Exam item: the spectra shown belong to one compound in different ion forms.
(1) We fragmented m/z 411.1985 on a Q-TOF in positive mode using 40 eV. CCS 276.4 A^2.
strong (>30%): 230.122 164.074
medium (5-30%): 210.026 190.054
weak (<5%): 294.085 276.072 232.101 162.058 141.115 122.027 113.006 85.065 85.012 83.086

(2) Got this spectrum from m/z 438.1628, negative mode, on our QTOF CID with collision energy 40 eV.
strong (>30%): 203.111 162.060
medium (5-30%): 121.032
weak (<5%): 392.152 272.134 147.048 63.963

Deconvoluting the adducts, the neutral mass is 393.1647 from 411.1985 as [M+NH4]+; 393.1646 from 438.1628 as [M+HCOO]-.
{"formula": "C17H31NO5S2", "fragments": "from the [M+HCOO]- precursor, 203.111 C10H19O2S-, 162.060 C6H12NO2S-, 121.032 C4H9O2S-, 63.963 O2S-", "smiles": "CC(C)C(C(=O)N1CCC(C)S(=O)(=O)CC1)S(=O)(=O)C1CCCCC1"}
